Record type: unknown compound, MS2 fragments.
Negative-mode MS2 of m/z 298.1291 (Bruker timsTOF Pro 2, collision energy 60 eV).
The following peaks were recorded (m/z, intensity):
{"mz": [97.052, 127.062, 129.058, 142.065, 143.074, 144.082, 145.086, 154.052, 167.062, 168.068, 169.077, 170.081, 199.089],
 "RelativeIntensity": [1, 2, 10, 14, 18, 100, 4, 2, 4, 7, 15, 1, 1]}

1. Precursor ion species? [M-H]-
2. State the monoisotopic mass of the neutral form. 299.1382
3. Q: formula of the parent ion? C15H16N5O2-
4. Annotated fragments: 169.077 C11H9N2-, 144.082 C10H10N-, 143.074 C10H9N-
5. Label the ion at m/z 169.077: C11H9N2-
6. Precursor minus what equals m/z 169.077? C4H7N3O2
7. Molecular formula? C15H17N5O2
8. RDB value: 10
9. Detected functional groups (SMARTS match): amide; alcohol; benzene ring; indole
10. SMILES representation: OCc1nnc(CNC(=O)c2cc3c(C)c(C)ccc3[nH]2)[nH]1
